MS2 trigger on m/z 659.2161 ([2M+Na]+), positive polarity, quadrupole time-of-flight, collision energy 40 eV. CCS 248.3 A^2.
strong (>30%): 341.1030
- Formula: C15H15FN4O3
